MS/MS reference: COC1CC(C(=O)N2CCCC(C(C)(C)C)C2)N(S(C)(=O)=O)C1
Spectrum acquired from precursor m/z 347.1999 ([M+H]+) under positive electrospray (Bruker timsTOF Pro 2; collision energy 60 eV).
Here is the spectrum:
SMALL (<5%)	67.042 [C4H5N+], 78.985 [CH3O2S+], 82.065 [C5H8N+], 84.044 [C4H6NO+], 99.068 [C5H9NO+], 148.023, 178.054 [C6H12NO3S+]
MEDIUM (5-30%)	100.076 [C5H10NO+], 142.160 [C9H20N+], 170.154 [C10H20NO+]
LARGE (>30%)	68.050 [C4H6N+], 146.028 [C5H8NO2S+]
Collision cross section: 181.4
